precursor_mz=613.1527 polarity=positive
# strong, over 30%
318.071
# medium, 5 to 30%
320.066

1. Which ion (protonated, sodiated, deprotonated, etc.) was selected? [2M+Na]+
2. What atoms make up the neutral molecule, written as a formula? C13H17N3OS2
3. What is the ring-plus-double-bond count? 7
4. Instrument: Bruker timsTOF Pro 2
5. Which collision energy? 20/40/60 eV combined
6. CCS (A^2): 238.1
